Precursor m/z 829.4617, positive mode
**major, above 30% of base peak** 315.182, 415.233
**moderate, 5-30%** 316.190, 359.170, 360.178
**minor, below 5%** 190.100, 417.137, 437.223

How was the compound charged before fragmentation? [2M+H]+. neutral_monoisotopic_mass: 414.2267. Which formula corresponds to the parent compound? C22H30N4O4. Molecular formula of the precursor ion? C44H61N8O8+. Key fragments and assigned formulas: 315.182 C17H23N4O2+. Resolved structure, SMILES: Cc1cc(=O)c(-c2noc(C3CCN(C(=O)OC(C)(C)C)C(C)C3)n2)c2n1CCC2. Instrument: Bruker timsTOF Pro 2. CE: 20/40/60 eV combined. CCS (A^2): 280.6.
